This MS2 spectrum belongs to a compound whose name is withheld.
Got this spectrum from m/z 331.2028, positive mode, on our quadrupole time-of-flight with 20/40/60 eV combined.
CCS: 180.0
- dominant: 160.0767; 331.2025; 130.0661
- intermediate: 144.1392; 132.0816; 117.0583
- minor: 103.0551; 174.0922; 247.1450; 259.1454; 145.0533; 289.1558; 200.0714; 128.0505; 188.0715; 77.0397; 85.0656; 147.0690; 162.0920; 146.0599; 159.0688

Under [M+H]+, neutral M equals 331.2028 - 1.0073 = 330.1955 Da.
At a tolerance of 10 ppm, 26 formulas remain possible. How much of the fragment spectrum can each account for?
C10H28FN6O3P +3.2 ppm, 40%
C19H26N2O3 +3.6 ppm, 99%
C9H24F2N8O3 +4.8 ppm, 69%
C16H28ClFN4 -9.5 ppm, 56%
The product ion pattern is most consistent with C19H26N2O3 (mass error +3.6 ppm, RDBE 8).
How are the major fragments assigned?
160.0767 C10H10NO+, loss of C9H17NO2
144.1392 C8H18NO+, loss of C11H9NO2
132.0816 C9H10N+, loss of C10H17NO3
130.0661 C9H8N+, loss of C10H19NO3; indolylmethyl (quinolinium)
117.0583 C8H7N+, loss of C11H20NO3
In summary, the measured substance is COc1cccc2[nH]cc(CC(=O)N(C(C)C)C3CCOCC3)c12, of composition C19H26N2O3.
